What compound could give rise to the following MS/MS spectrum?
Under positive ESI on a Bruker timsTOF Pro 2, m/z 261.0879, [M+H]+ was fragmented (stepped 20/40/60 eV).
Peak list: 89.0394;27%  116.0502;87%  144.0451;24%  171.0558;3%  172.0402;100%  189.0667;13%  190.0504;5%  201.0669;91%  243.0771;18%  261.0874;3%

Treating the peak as [M+H]+ leaves a neutral of 261.0879 - 1.0073 = 260.0806 Da.
How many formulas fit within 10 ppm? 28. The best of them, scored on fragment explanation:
C13H12N2O4 +3.5 ppm, 100%
C8H13ClN6O2 +6.8 ppm, 65%
C7H13N6O3P +7.5 ppm, 98%
Note: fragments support C13H12N2O4 best. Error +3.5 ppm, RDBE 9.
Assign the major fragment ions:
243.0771 C13H11N2O3+, loss of water (H2O)
201.0669 C11H9N2O2+, loss of acetic acid (C2H4O2)
189.0667 C10H9N2O2+, loss of C3H4O2
172.0402 C10H6NO2+, loss of C3H7NO2
171.0558 C10H7N2O+, loss of C3H6O3
144.0451 C9H6NO+, loss of C4H7NO3
116.0502 C8H6N+, loss of C5H7NO4
Hence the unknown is O=C(O)CCNC(=O)c1coc(-c2ccccc2)n1, corresponding to C13H12N2O4.
